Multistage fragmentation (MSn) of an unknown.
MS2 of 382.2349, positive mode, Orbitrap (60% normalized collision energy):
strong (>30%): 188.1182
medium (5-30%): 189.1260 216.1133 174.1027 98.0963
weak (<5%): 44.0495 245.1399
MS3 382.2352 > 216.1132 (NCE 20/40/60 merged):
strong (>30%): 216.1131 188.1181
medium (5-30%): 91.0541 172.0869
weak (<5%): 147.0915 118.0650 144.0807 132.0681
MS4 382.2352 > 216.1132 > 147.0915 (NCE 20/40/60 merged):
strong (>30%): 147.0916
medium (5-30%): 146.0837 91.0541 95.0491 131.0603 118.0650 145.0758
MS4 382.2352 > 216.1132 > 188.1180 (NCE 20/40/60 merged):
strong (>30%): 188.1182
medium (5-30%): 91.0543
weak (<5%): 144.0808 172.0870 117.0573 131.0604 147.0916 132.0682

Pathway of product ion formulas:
C20H28N7O+ -(C8H14N4)-> C12H14N3O+ -(CO)-> C11H14N3+
What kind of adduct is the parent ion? [M+H]+. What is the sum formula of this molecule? C20H27N7O. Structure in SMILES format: Cc1nc2c(c(C)nn2C)c(C)c1CC(=O)N1CCCC(Cn2ccnn2)C1.
